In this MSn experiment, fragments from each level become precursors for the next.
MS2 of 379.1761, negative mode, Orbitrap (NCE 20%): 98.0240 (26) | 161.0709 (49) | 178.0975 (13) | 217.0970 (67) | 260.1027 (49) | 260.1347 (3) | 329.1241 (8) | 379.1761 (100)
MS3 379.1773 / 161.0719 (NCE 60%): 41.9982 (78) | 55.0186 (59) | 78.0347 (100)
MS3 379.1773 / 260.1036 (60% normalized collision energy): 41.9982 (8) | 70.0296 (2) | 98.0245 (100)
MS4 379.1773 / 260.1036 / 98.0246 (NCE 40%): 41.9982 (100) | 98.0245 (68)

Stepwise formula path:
C21H23N4O3-, minus C12H14N2O2 gives C9H9N2O-
C21H23N4O3-, minus C8H9N gives C13H14N3O3-, minus C9H10N2O gives C4H4NO2-
Precursor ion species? [M-H]-. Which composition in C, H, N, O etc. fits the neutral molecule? C21H24N4O3. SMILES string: c1cccc(CN2CC(C(=O)NCCC(=O)NCc3cccnc3)CC2=O)c1.
